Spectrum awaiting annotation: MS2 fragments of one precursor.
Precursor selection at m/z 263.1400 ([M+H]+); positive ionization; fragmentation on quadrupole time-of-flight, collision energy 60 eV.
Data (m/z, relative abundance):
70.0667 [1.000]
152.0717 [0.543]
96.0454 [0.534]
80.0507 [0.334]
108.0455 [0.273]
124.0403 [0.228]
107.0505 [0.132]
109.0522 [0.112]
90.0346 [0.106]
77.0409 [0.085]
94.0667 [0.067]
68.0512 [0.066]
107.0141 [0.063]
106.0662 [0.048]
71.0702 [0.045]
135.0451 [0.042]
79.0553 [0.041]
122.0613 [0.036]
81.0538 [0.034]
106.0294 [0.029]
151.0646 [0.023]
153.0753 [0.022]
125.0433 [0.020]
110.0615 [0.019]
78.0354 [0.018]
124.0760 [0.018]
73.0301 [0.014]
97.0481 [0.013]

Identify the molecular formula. C14H18N2O3. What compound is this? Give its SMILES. O=C(CC1CCCN1)Nc1cccc2c1OCCO2. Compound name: N-(2,3-dihydro-1,4-benzodioxin-5-yl)-2-(pyrrolidin-2-yl)acetamide.
